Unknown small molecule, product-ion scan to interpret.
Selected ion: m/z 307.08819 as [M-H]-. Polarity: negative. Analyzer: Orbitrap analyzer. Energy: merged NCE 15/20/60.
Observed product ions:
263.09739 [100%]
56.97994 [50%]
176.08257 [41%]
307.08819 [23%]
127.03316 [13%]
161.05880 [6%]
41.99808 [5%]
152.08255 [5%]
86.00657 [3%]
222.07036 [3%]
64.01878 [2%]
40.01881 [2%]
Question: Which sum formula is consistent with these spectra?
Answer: C13H16N4O3S
Question: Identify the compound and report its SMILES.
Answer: Cc1nn(C)c(C)c1C(=O)NCCc1nc(C(=O)O)cs1
